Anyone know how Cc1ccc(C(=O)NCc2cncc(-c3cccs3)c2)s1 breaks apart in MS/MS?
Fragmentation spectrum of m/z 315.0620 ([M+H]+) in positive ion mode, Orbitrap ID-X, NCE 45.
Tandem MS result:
[125.0055, 100] [173.0297, 2] [174.0375, 30] [189.0485, 4] [192.0481, 2] [217.0435, 3] [297.0523, 6] [315.0628, 17].
